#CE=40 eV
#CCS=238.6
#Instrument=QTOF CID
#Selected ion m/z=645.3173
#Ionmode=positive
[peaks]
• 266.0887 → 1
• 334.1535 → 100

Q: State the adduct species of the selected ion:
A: [2M+Na]+
Q: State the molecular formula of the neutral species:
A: C18H21N3O2
Q: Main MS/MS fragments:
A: 334.1535 C18H21N3NaO2+
